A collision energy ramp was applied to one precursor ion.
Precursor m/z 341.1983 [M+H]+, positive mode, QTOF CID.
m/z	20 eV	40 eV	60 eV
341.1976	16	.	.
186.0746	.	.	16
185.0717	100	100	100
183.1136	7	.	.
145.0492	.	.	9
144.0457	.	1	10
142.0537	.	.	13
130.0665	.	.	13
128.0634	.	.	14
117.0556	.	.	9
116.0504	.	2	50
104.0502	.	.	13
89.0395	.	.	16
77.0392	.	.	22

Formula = C19H24N4O2
Name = N-{[1-(3-methyl-1-phenyl-1H-pyrazole-4-carbonyl)piperidin-4-yl]methyl}acetamide
Smiles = CC(=O)NCC1CCN(C(=O)c2cn(-c3ccccc3)nc2C)CC1
